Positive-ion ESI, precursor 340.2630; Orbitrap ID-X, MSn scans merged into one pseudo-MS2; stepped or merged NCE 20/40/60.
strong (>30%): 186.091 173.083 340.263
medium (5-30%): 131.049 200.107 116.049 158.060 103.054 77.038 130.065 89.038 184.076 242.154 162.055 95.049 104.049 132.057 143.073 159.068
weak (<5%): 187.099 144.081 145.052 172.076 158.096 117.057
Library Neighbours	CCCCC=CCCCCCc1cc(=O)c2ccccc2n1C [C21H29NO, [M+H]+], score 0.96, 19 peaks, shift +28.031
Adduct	[M+H]+
Formula	C23H33NO
Diagnostic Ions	77.038 = phenyl
Class	Quinolines and derivatives
Name	Evocarpine
Smiles	CCCCC=CCCCCCCCc1cc(=O)c2ccccc2n1C
Reported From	Tetradium ruticarpum
